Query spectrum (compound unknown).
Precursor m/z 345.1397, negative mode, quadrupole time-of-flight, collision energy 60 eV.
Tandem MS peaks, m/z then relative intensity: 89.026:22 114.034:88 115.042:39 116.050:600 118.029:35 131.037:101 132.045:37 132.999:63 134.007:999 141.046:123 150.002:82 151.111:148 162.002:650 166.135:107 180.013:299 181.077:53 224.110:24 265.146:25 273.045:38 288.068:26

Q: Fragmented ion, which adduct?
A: [M-H]-
Q: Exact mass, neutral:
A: 346.1463
Q: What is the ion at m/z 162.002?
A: C8H4NOS-
Q: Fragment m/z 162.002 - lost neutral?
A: C9H17N3O
Q: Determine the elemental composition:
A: C17H22N4O2S
Q: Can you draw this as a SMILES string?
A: Cc1ccc(C#N)cc1S(=O)(=O)Nc1cc(CC(C)(C)C)nn1C
